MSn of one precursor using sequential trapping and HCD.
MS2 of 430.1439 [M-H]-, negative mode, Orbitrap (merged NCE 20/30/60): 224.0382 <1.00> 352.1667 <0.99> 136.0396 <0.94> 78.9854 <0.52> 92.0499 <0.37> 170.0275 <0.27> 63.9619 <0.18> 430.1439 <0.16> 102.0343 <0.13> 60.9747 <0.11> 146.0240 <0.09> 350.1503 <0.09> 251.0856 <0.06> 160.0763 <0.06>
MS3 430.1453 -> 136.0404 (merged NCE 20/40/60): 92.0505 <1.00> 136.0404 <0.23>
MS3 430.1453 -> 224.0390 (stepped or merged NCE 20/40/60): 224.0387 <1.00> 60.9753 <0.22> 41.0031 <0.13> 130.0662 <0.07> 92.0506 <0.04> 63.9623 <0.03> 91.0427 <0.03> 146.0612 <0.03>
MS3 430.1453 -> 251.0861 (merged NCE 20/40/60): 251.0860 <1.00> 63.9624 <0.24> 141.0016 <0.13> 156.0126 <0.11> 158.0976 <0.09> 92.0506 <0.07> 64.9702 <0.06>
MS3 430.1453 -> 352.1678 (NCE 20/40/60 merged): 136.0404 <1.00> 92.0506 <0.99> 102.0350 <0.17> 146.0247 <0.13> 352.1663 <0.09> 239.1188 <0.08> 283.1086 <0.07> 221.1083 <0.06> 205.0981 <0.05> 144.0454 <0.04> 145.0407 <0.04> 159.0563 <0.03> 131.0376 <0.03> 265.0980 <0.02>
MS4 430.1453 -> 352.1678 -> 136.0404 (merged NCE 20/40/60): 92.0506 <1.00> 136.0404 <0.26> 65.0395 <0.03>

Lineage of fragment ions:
C21H24N3O5S- -(C11H14N2O2)-> C10H10NO3S-
C21H24N3O5S- -(CH2O2S)-> C20H22N3O3-
- Give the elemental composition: C21H25N3O5S
- What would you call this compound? 2-[(methylsulfonyl)anilino]-N-[2-(4-morpholinylcarbonyl)phenyl]propanamide
- Annotated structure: CC(C(=O)Nc1ccccc1C(=O)N1CCOCC1)N(c1ccccc1)S(C)(=O)=O
